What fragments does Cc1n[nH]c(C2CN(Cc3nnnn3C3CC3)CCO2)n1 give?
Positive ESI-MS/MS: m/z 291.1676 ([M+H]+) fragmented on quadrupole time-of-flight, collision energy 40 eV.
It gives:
strong (>30%): 110.072 181.109
medium (5-30%): 84.045 98.061 134.073 151.098 153.114
weak (<5%): 84.056 122.072 163.098
CCS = 164.6
